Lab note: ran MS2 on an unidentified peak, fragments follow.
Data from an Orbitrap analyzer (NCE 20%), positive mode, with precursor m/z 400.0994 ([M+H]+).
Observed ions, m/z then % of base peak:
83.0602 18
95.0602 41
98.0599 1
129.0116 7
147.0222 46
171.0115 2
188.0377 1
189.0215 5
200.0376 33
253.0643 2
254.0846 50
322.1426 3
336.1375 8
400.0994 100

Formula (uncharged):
C16H21N3O5S2
Does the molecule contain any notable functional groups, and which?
sulfone, methoxy, sulfonamide, benzene ring, piperidine, imidazole
Resolved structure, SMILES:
COc1ccccc1S(=O)(=O)N1CCC(S(=O)(=O)c2nccn2C)CC1
